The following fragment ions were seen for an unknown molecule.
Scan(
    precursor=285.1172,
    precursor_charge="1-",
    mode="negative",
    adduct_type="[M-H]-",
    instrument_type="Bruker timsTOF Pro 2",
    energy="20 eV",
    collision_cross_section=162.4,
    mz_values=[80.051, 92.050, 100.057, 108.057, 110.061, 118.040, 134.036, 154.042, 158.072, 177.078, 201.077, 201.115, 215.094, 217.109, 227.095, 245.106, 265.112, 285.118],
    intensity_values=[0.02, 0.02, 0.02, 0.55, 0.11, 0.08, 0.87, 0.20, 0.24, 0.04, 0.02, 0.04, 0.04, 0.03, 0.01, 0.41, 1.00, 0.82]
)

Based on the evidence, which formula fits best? C12H16F2N4O2. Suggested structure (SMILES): Cc1nnccc1NC(=O)N1CCOCC1CC(F)F.
